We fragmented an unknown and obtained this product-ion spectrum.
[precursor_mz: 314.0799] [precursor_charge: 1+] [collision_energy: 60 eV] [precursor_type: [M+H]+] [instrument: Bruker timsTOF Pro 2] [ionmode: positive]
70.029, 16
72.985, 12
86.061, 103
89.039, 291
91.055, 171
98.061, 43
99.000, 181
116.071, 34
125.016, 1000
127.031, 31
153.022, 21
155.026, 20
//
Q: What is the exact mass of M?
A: 313.0717
Q: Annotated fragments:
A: 125.016 C7H6Cl+, 99.000 C5H4Cl+, 89.039 C7H5+
Q: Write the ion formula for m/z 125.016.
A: C7H6Cl+
Q: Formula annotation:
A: C14H16ClNO5
Q: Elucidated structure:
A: Cc1cc(OCC(=O)N2CCOCC2C(=O)O)ccc1Cl
